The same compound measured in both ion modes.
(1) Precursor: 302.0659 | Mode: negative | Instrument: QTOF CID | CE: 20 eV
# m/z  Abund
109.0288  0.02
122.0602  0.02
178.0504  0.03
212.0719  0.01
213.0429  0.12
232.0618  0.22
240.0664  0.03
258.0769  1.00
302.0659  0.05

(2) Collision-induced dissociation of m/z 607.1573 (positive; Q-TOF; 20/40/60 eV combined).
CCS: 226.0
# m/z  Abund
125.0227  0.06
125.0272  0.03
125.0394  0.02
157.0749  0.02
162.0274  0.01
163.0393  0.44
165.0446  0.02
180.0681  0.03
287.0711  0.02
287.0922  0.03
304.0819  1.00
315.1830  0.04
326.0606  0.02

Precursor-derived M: 303.0732 from 302.0659 as [M-H]-, 303.0750 from 607.1573 as [2M+H]+.
Formula: C15H13NO6
MS2 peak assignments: from the [M-H]- precursor, 258.0769 C14H12NO4-, 232.0618 C12H10NO4-
Compound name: 5-{[(2,3-dihydro-1,4-benzodioxin-5-yl)formamido]methyl}furan-2-carboxylic acid
2D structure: O=C(O)c1ccc(CNC(=O)c2cccc3c2OCCO3)o1
